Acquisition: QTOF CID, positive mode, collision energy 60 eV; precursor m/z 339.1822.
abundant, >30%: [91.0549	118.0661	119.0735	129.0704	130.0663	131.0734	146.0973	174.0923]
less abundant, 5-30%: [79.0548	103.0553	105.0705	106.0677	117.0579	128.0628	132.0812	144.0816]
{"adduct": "[M+H]+", "formula": "C19H22N4O2", "fragments": "174.0923 C11H12NO+, 146.0973 C10H12N+, 131.0734 C9H9N+, 130.0663 C9H8N+, 129.0704 C10H9+, 119.0735 C8H9N+, 118.0661 C8H8N+, 91.0549 C7H7+", "diagnostic_ions": "91.0549 = benzyl/tropylium", "rdbe": "11", "groups": "amide; lactam; benzene ring; pyridine", "smiles": "CCNC(=O)c1ccc(NCc2cccc(N3CCCC3=O)c2)nc1"}
